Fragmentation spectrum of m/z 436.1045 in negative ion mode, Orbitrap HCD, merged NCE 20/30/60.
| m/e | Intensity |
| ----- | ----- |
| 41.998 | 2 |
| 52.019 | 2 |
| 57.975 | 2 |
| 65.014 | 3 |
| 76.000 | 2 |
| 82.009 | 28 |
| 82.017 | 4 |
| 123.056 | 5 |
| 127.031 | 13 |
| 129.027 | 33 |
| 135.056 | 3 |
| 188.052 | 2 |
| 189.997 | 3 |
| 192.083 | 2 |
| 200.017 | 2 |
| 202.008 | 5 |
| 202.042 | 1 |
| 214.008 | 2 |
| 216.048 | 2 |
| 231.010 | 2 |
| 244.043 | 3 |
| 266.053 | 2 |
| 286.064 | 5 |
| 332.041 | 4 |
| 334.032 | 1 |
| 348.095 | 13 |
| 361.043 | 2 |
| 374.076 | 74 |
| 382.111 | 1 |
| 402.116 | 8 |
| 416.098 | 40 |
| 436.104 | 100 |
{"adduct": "[M-H]-", "formula": "C19H18F3N5O2S", "smiles": "CC1OCC2(c3cc(NC(=O)c4cnc(C(F)F)cn4)ccc3F)N=C(N)SCC12", "name": "Elenbecestat"}
